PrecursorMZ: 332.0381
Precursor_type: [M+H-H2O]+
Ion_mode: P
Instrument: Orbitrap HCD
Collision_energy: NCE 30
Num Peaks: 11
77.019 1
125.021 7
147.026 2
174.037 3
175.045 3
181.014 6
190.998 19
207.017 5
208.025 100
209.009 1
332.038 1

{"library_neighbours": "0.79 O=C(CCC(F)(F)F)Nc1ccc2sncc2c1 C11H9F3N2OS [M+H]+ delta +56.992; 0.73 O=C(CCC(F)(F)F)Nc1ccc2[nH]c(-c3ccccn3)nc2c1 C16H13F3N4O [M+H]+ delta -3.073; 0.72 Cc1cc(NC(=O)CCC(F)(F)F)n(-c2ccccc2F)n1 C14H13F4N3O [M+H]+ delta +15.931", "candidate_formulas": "C14H14F3NO2S2 (-1.2 ppm), C14H6F3N5O3 (-2.5 ppm), C9H18ClFN3O4PS (-4.1 ppm); 55 CHNOPSFCl formulas within 5 ppm", "formula": "C14H14F3NO2S2", "smiles": "c1(-c2ccsc2)ccc(C(O)CNC(=O)CCC(F)(F)F)s1"}
